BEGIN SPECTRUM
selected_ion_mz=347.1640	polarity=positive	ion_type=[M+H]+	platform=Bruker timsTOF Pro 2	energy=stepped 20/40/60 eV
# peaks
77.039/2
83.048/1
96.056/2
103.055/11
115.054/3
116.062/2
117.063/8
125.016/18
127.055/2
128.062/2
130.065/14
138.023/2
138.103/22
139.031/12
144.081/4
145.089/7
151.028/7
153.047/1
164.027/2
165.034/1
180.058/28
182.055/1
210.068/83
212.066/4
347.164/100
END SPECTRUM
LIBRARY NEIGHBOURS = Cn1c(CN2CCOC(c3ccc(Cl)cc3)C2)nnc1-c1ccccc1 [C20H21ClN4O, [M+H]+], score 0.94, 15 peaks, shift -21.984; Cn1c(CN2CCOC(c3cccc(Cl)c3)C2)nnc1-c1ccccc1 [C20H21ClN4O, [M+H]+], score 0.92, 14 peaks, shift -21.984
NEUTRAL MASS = 346.1560
FORMULA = C18H23ClN4O
FRAGMENTS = 210.068 C11H13ClNO+; 180.058 C10H11ClN+; 138.103 C7H12N3+; 130.065 C9H8N+; 125.016 C7H6Cl+
SMILES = Clc1ccc(C2CN(Cc3nnc4n3CCCCC4)CCO2)cc1
